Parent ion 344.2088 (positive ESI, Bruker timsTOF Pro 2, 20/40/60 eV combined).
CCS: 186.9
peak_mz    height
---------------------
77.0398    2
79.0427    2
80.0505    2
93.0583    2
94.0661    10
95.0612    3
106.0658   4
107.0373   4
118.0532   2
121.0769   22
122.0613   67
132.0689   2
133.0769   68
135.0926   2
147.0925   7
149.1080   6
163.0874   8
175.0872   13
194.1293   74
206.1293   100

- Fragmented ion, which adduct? [M+H]+
- Monoisotopic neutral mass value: 343.2008
- Any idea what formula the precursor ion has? C18H26N5O2+
- Main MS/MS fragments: 206.1293 C11H16N3O+, 194.1293 C10H16N3O+, 175.0872 C10H11N2O+, 163.0874 C9H11N2O+, 133.0769 C8H9N2+, 122.0613 C7H8NO+, 121.0769 C7H9N2+, 94.0661 C6H8N+
- Which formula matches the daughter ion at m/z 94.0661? C6H8N+
- Proposed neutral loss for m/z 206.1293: C7H10N2O
- Assigned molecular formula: C18H25N5O2
- How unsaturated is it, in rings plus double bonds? 9
- Substructures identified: amide; lactam; pyrazole
- Structure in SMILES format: CCc1[nH]ccc1C(=O)NCC1CCC(=O)N(C)C1c1cnn(C)c1
